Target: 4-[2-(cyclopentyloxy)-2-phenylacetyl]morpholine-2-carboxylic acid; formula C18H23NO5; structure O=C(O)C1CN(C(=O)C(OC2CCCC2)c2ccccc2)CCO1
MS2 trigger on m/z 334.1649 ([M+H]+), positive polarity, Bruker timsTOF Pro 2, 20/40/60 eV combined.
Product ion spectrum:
79.0548(3) C6H7+
86.0605(3) C4H8NO+
91.0545(9) C7H7+
105.0704(8) C8H9+
107.0497(2) C7H7O+
132.0813(3) C9H10N+
174.0921(2) C11H12NO+
220.0975(100) C12H14NO3+
248.0927(12) C13H14NO4+
266.1021(2) C13H16NO5+
CCS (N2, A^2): 177.1
